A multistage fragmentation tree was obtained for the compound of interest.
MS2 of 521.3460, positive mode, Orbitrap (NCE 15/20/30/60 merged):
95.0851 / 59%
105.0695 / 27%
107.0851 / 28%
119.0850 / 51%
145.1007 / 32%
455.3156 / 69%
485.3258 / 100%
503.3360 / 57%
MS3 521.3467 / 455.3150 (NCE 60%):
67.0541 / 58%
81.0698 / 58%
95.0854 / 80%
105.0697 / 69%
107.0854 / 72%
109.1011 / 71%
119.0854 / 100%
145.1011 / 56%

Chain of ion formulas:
C30H49O7+, minus CH6O3 gives C29H43O4+
Ionized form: [M+H]+
Composition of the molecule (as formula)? C30H48O7
Into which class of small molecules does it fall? Prenol lipids
Predicted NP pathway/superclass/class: Terpenoids; Triterpenoids
Record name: Platicodigenin
Molecular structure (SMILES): C12(C)CC(O)C3(C(=O)O)CCC(C)(C)CC3C1=CCC1C3(C)CC(O)C(O)C(CO)(CO)C3CCC12C
In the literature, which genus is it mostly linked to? Platycodon
